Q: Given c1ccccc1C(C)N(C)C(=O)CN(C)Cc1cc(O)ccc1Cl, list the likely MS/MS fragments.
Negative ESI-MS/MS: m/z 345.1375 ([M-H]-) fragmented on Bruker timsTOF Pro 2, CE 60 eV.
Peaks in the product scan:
#m/z (Th);Relative
140.0036;100
104.0269;24
106.0423;8
168.0226;7
131.0373;4
Ion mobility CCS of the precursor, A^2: 178.6
